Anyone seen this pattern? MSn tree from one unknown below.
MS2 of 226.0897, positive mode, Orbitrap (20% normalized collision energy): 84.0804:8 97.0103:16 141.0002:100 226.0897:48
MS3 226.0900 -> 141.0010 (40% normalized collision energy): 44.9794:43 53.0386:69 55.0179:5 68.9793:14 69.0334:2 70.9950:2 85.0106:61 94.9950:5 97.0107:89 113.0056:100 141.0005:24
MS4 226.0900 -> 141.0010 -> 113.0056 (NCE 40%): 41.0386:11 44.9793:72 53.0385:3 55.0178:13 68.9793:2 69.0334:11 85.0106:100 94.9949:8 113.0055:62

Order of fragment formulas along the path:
C11H16NO2S+ -(C5H11N)-> C6H5O2S+ -(CO)-> C5H5OS+
1. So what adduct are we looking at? [M+H]+
2. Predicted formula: C11H15NO2S
3. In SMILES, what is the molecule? C1CCCCN1Cc1ccc(C(=O)O)s1
4. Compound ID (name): 5-(piperidin-1-ylmethyl)thiophene-2-carboxylic acid
